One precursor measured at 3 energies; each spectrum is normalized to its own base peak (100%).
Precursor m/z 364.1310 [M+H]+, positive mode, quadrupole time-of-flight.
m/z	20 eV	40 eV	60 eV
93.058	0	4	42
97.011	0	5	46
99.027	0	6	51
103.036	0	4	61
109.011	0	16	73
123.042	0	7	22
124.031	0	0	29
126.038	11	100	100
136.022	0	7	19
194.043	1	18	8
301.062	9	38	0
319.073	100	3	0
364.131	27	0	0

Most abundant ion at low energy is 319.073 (C13H14F3N2O2S+); at high energy it is 126.038 (C6H8NS+).
{"formula": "C15H20F3N3O2S", "smiles": "FC(F)(F)C1CCC(C(=O)NCC(c2ccsc2)N(C)C)C(=O)N1"}
